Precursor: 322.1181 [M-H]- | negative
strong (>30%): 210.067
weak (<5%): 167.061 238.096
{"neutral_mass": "323.1245", "formula": "C16H16F3N3O", "precursor_ion": "C16H15F3N3O-", "smiles": "O=C(CC(F)(F)F)Nc1cccc(-c2cn3c(n2)CCCC3)c1", "instrument": "Bruker timsTOF Pro 2", "collision_energy": "60 eV", "ccs": "183.9"}
